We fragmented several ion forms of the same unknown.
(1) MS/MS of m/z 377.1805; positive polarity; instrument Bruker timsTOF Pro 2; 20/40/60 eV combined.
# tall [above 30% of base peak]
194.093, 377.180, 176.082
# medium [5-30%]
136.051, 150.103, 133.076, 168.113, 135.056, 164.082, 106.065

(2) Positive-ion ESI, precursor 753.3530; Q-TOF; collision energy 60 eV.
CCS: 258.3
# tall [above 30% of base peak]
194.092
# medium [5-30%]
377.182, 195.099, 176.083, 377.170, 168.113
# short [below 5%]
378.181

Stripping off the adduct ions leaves 376.1732 from 377.1805 as [M+H]+; 376.1729 from 753.3530 as [2M+H]+.
- State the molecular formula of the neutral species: C16H23F3N4O3
- Label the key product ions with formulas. from the [2M+H]+ precursor, 194.092 C9H12N3O2+, 168.113 C8H14N3O+
- Name: 3-[1-methyl-3-(oxolan-2-yl)-1H-pyrazol-5-yl]-1-[1,1,1-trifluoro-3-(oxolan-2-yl)propan-2-yl]urea
- Elucidated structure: Cn1nc(C2CCCO2)cc1NC(=O)NC(CC1CCCO1)C(F)(F)F
